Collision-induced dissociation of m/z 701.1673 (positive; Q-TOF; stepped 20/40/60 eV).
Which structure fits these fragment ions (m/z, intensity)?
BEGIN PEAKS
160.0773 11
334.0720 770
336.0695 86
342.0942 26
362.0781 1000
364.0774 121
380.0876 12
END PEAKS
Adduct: [2M+Na]+
Neutral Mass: 339.0887
Formula: C17H14ClN5O
Rdbe: 13
Smiles: O=C(Cn1nnc(-c2cccc(Cl)c2)n1)N1CCc2ccccc21
